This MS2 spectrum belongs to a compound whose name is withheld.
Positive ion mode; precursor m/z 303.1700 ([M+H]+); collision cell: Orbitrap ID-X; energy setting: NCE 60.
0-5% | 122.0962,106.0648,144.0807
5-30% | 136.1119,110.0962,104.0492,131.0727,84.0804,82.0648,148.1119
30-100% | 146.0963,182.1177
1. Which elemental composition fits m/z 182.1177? C10H16NO2+
2. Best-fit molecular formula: C17H22N2O3
3. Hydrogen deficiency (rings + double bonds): 8
4. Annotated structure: O=C(O)C1CCCN(C2CCCN(c3ccccc3)C2=O)C1
